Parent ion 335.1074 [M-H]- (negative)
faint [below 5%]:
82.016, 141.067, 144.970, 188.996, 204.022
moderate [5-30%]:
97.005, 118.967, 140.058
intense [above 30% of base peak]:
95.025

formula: C16H20N2O4S
fragments: 188.996 C5H5N2O4S-; 140.058 C6H8N2O2-; 95.025 C4H3N2O-
smiles: COCCc1noc(CS(=O)(=O)C2CCCc3ccccc32)n1
instrument: Bruker timsTOF Pro 2
collision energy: 40 eV
ccs: 179.9
